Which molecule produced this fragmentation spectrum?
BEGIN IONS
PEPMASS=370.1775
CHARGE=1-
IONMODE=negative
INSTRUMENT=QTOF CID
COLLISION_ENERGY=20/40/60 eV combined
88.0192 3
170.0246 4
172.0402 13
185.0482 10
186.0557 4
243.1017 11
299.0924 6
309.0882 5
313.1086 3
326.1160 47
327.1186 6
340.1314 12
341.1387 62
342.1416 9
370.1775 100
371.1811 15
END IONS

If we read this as [M-H]-, the neutral should be 370.1775 + 1.0073 = 371.1848 Da.
59 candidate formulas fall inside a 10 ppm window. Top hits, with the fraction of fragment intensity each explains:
C20H25N3O4 +0.7 ppm, 83%
C13H25N9O2S -1.1 ppm, 83%
C12H29N5O6S +2.5 ppm, 82%
C14H26N7O3P +3.5 ppm, 79%
Parsimony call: C20H25N3O4 (+0.7 ppm, RDBE 10) beats C13H25N9O2S, which covers the fragments equally but needs more heteroatom kinds.
Assigned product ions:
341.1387 C18H19N3O4-, loss of C2H5
340.1314 C18H18N3O4-, loss of C2H6
326.1160 C17H16N3O4-, loss of C3H8
309.0882 C17H13N2O4-, loss of C3H11N
299.0924 C15H13N3O4-, loss of C5H11
185.0482 C11H7NO2-, loss of C9H17N2O2
172.0402 C10H6NO2-, loss of C10H18N2O2
Formula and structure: C20H25N3O4; CCOc1cc2c(c3[nH]c(C(=O)N4CCC(C(N)=O)CC4)cc13)OC(C)C2
